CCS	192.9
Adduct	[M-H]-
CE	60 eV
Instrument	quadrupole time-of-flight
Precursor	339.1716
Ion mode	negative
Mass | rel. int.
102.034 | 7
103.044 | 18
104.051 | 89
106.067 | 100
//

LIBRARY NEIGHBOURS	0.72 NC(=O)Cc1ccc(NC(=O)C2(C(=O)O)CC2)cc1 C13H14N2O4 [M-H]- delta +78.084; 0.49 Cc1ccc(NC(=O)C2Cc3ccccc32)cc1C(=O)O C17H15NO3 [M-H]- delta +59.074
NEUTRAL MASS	340.1787
FORMULA	C20H24N2O3
PRECURSOR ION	C20H23N2O3-
FRAGMENTS	106.067 C7H8N-, 104.051 C7H6N-, 103.044 C7H5N-
SMILES	COCc1ccc(NC(=O)CC(NC(C)=O)c2ccc(C)cc2)cc1
NAME	3-acetamido-N-[4-(methoxymethyl)phenyl]-3-(4-methylphenyl)propanamide
